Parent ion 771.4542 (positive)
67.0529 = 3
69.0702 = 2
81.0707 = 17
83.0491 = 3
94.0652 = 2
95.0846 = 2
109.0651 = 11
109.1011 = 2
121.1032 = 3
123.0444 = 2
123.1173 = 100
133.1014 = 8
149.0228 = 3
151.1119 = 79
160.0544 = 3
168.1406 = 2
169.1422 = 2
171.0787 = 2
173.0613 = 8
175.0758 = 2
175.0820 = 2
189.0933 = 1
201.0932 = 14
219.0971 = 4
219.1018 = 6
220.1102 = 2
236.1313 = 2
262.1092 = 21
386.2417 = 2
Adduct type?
[2M+H]+
Molecular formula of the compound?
C23H31NO4
Fragmentation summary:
262.1092 C14H16NO4+, 201.0932 C13H13O2+, 173.0613 C11H9O2+, 151.1119 C10H15O+, 133.1014 C10H13+, 123.1173 C9H15+, 109.0651 C7H9O+, 81.0707 C6H9+
Give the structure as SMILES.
CC(C)=CC1C(C(=O)NCC2(c3ccc4c(c3)OCO4)CCOCC2)C1(C)C
MS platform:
Bruker timsTOF Pro 2
Collision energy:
60 eV
